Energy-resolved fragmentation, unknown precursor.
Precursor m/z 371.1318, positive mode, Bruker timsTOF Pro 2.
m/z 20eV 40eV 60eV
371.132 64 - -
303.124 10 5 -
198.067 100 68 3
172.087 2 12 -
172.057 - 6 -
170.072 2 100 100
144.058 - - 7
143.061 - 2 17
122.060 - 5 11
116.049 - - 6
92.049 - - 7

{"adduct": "[M+H]+", "fragments": "303.124 C18H15N4O+, 198.067 C11H8N3O+, 172.087 C10H10N3+, 122.060 C7H8NO+", "formula": "C19H16F2N4O2", "smiles": "Cc1cc(NC(=O)c2cccc(Nc3ncccn3)c2)ccc1OC(F)F"}
